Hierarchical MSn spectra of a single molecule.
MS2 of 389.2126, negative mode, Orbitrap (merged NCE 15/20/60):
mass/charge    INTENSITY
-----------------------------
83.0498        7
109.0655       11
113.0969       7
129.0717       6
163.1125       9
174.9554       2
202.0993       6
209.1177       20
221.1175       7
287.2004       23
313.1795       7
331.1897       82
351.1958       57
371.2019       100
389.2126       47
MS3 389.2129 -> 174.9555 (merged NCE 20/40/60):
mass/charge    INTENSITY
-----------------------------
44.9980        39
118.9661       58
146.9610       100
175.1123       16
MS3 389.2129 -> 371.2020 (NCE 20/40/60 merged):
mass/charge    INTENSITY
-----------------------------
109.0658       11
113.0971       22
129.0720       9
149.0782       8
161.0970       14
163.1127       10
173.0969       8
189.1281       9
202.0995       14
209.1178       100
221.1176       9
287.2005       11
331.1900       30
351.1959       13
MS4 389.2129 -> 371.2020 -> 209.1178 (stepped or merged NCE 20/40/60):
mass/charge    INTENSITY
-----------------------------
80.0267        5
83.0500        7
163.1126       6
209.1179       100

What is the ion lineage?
C20H31F2O5- -(H2O)-> C20H29F2O4- -(C8H12F2O)-> C12H17O3-
{"adduct": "[M-H]-", "formula": "C20H32F2O5", "smiles": "CCCCC(F)(F)C1(O)CCC2C(CC(=O)C2CCCCCCC(=O)O)O1", "name": "Lubiprostone"}
